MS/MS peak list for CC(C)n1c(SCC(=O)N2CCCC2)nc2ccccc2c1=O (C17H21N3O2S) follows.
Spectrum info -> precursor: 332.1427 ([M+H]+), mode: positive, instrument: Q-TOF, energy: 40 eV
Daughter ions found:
pk 132.045 100
pk 219.023 85 (C10H7N2O2S+)
pk 191.028 38 (C9H7N2OS+)
pk 72.081 6 (C4H10N+)
pk 221.020 6
pk 84.081 3 (C5H10N+)
pk 193.024 2
CCS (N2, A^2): 178.3
